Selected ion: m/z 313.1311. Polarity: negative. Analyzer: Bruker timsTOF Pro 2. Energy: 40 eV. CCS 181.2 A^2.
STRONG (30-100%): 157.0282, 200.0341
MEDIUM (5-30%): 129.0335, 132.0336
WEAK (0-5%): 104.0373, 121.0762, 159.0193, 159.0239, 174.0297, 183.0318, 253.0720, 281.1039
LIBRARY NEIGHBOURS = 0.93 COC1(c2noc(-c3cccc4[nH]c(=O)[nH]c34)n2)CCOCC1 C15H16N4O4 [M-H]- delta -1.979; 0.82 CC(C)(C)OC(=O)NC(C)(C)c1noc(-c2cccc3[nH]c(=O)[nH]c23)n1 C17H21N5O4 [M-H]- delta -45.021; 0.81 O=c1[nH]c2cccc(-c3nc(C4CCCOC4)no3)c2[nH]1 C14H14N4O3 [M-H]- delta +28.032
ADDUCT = [M-H]-
CANDIDATE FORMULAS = C16H18N4O3 (+1.5 ppm), C14H20F2N4S (+2.2 ppm), C13H22ClF3N2O (+3.5 ppm), C10H19N8O2P (+4.8 ppm), C11H24FN2O5P (-7.4 ppm); 40 CHNOPSFCl formulas within 10 ppm
FORMULA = C16H18N4O3
PRECURSOR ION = C16H17N4O3-
FRAGMENTS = 281.1039 C15H13N4O2-, 253.0720 C13H9N4O2-, 183.0318 C9H3N4O-, 132.0336 C7H4N2O-
RDBE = 10
GROUPS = methoxy, benzene ring, imidazole
SMILES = COC1(c2noc(-c3cccc4[nH]c(=O)[nH]c34)n2)CCCCC1
